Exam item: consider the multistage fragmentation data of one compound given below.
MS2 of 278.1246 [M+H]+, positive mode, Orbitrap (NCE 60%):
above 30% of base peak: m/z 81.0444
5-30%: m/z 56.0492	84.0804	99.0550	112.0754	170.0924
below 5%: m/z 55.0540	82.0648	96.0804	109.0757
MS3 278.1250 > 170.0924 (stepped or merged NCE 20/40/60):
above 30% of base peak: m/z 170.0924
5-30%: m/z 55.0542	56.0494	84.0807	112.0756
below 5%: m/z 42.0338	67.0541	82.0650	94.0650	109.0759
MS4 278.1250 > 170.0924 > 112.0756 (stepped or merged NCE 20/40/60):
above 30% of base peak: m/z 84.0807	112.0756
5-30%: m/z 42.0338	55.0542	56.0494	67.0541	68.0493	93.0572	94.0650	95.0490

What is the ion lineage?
C12H16N5O3+ -(C5H4N2O)-> C7H12N3O2+ -(CH2N2O)-> C6H10NO+
Neutral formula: C12H15N5O3
Which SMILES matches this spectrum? O=C(Cc1ccn[nH]1)N1CCC(c2n[nH]c(=O)o2)CC1
